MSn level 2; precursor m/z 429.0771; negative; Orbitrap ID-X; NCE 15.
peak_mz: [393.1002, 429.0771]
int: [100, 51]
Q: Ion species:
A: [M+Cl]-
Q: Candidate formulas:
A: C18H17F3N4OS (+0.5 ppm), C13H27ClO9S (+3.2 ppm), C12H20Cl2F4N6 (+3.6 ppm), C23H22O2S2 (+4.0 ppm); 93 CHNOPSFCl formulas within 5 ppm
Q: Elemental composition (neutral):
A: C18H17F3N4OS
Q: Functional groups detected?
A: amide; pyridine; thiophene; pyrazole; trifluoromethyl
Q: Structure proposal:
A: Cc1nn(CCNC(=O)c2ccc(C(F)(F)F)nc2)c(C)c1-c1ccsc1
